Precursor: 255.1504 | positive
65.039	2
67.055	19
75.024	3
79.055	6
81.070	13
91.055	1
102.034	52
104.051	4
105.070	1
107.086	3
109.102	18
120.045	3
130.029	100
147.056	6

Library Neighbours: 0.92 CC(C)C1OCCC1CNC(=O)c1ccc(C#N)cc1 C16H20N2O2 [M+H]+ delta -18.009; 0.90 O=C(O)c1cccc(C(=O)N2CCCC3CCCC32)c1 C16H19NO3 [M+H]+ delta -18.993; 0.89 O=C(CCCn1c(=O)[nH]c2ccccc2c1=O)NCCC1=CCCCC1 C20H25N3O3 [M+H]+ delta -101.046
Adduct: [M+H-H2O]+
Neutral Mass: 272.1525
Formula: C16H20N2O2
Fragments: 130.029 C8H4NO+, 102.034 C7H4N+, 67.055 C5H7+
Smiles: N#Cc1cccc(C(=O)NCC2(O)CCCCCC2)c1
Instrument: Bruker timsTOF Pro 2
Collision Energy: 40 eV
Ccs: 167.2
